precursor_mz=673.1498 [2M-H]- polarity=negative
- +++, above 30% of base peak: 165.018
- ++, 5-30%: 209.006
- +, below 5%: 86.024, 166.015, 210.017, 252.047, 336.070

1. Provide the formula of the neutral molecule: C16H16FNO4S
2. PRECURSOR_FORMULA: C32H31F2N2O8S2-
3. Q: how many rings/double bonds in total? 9
4. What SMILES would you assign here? Cc1c(C(=O)N2CCOC(CC(=O)O)C2)sc2ccc(F)cc12
5. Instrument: Bruker timsTOF Pro 2
6. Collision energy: 60 eV
7. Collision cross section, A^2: 231.5
